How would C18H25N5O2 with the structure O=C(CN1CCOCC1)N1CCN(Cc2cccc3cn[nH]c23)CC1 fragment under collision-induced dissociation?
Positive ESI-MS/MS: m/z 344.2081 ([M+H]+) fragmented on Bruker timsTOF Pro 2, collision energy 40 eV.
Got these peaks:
70.0652 : 0.03
98.0603 : 0.03
100.0758 : 0.87
131.0608 : 1.00
214.1556 : 0.08
